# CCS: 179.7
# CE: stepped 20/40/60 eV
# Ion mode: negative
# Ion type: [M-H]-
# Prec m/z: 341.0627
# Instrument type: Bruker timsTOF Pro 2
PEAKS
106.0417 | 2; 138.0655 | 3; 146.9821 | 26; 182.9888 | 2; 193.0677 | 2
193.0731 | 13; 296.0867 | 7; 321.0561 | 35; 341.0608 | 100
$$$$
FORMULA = C14H13ClF2N4O2
SMILES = O=C(NCC1CCOC1c1ncn[nH]1)c1ccc(F)c(Cl)c1F
